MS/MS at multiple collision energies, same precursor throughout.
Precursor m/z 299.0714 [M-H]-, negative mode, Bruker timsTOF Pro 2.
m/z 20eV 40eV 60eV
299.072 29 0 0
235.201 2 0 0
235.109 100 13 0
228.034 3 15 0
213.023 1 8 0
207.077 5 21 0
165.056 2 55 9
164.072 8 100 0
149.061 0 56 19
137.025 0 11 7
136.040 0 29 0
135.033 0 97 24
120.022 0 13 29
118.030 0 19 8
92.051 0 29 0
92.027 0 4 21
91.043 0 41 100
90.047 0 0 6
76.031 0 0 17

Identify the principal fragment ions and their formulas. 228.034 C9H10NO4S-; 149.061 C9H9O2-; 120.022 C7H4O2-; 92.027 C6H4O-; 76.031 C6H4-. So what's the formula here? C12H16N2O5S. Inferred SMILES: CCOC(=O)c1ccc(S(=O)(=O)NC(C)C(N)=O)cc1.
